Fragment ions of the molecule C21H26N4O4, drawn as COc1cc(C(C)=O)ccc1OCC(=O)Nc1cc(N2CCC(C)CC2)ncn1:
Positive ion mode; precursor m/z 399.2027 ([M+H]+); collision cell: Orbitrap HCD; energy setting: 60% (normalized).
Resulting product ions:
98.096 -> 41 C6H12N+ | 149.082 -> 33 C7H9N4+ | 176.118 -> 44 C10H14N3+ | 177.077 -> 22 C8H9N4O+ | 177.114 -> 29 C9H13N4+ |
191.093 -> 42 C9H11N4O+ | 191.129 -> 22 C10H15N4+ | 192.137 -> 100 C10H16N4+ | 193.145 -> 36 C10H17N4+ | 205.145 -> 57 C11H17N4+ |
219.124 -> 78 C11H15N4O+ | 233.140 -> 97 C12H17N4O+
